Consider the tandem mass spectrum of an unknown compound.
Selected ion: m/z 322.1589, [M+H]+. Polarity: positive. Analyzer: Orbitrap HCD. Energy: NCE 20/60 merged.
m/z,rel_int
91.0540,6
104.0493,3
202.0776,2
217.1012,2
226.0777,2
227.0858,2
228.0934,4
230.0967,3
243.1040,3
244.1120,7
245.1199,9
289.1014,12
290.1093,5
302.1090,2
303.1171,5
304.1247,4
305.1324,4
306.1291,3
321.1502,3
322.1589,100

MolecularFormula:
C24H19N
Structure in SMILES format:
Nc1c(-c2ccccc2)cc(-c2ccccc2)cc1-c1ccccc1
Annotated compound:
2,4,6-Triphenylaniline
